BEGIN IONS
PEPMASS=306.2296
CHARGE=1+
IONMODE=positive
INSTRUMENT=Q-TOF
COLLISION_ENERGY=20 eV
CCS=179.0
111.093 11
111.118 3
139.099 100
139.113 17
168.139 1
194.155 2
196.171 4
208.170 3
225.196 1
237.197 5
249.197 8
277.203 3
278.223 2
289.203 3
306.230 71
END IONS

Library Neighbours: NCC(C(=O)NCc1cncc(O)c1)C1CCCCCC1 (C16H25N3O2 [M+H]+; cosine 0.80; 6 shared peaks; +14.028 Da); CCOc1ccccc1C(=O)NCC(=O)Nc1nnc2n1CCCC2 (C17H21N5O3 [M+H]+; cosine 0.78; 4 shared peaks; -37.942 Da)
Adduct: [M+H]+
Formula: C16H27N5O
Fragments: 237.197 C14H25N2O+, 196.171 C12H22NO+, 139.113 C9H15O+, 139.099 C6H11N4+, 111.093 C6H11N2+
Smiles: NCC(C(=O)N1CCCn2nncc2C1)C1CCCCCC1
